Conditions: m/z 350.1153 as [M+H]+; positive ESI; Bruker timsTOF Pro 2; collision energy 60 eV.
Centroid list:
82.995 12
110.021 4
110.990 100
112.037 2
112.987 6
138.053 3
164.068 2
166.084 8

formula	C14H18F3N3O2S
smiles	C(=O)(NCC(=O)NCC1CCN(CC(F)(F)F)C1)c1ccsc1
